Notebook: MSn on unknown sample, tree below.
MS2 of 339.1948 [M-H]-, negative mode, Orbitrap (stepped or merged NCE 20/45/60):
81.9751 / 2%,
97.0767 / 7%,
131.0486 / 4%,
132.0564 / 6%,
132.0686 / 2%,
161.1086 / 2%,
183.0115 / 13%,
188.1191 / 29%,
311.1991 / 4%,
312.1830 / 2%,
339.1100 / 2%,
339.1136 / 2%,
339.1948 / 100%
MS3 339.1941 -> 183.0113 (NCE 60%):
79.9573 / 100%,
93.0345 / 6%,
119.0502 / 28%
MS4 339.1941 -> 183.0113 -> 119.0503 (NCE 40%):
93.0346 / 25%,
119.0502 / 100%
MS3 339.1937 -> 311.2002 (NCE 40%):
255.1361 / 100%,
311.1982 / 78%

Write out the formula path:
C18H23N6O- -(CO)-> C17H23N6-
- Neutral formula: C18H24N6O
- Assigned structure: CCC(C)n1ncc2c(C(=O)Nc3c(C)nn(C)c3C)cc(C)nc21
